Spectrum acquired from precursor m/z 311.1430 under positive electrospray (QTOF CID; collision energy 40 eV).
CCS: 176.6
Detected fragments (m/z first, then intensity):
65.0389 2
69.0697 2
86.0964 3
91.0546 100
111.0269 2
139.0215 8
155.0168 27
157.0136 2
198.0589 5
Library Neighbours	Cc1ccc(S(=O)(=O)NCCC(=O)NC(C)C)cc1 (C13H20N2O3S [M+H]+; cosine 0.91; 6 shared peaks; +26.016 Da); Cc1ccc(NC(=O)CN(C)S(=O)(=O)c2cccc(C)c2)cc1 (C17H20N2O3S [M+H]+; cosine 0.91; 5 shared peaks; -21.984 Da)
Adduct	[M+H]+
Formula	C15H22N2O3S
Rdbe	6
Smiles	Cc1cccc(S(=O)(=O)NC(C)C(=O)NC2CCCC2)c1
